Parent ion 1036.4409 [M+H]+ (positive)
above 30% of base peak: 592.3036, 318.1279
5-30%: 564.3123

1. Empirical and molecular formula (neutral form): C55H66ClN7O9S
2. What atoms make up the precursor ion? C55H67ClN7O9S+
3. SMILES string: CC(=O)N1c2ccc(-c3ccc(C(=O)NCCOCCOCCOCC(=O)NC(C(=O)N4CC(O)CC4C(=O)NCc4ccc(-c5scnc5C)cc4)C(C)(C)C)cc3)cc2C(Nc2ccc(Cl)cc2)CC1C
4. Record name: MZP-54
5. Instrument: Orbitrap ID-X
6. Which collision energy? NCE 15%
